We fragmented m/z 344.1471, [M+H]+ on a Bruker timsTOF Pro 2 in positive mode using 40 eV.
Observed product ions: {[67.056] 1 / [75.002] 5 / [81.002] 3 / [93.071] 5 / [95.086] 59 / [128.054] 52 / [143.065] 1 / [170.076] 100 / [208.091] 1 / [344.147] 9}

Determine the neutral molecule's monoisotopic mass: 343.1388. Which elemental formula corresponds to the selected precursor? C15H26N3O2S2+. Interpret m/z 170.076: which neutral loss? C8H14O2S. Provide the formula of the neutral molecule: C15H25N3O2S2. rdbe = 5. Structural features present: sulfone. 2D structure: C1CCCC1c1nsc(NC2CCC(CS(C)(=O)=O)CC2)n1.
